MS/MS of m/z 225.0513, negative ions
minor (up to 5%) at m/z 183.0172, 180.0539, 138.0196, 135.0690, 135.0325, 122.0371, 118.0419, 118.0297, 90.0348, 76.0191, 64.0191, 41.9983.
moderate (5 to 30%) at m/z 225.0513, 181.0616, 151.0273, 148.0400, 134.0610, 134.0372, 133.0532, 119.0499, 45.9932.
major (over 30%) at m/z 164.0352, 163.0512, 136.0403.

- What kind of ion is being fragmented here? [M-H]-
- Enter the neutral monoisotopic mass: 226.0590
- Possible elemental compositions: C7H12F2N2O2S (-0.8 ppm), C9H10N2O5 (-1.7 ppm), C8H16FO2PS (-3.0 ppm), C10H11FN2OS (+4.3 ppm); 8 CHNOPSFCl formulas within 5 ppm
- Elemental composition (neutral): C9H10N2O5
- So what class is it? Carboxylic acids and derivatives / Amino acids, peptides, and analogues
- Annotated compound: 3-Nitro-L-tyrosine
- Write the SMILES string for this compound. NC(Cc1ccc(O)c([N+](=O)[O-])c1)C(=O)O
- Instrument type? Orbitrap ID-X, MSn scans merged into one pseudo-MS2
- CE: NCE 20/30/40/60 merged
